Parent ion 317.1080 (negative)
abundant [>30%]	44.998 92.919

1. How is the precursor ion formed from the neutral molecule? [M-H]-
2. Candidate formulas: C13H12F2N8 (-0.1 ppm), C15H18N4O2S (+0.7 ppm), C10H21F3N4S2 (-2.2 ppm), C10H18F4N4OS (+4.8 ppm); 29 CHNOPSFCl formulas within 5 ppm
3. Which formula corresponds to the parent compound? C15H18N4O2S
4. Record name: 4-amino-6-tert-butyl-3-[(2-oxo-2-phenylethyl)sulfanyl]-1,2,4-triazin-5(4H)-one
5. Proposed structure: c1ccc(C(=O)CSc2nnc(C(C)(C)C)c(=O)n2N)cc1
6. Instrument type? Orbitrap ID-X
7. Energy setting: NCE 60
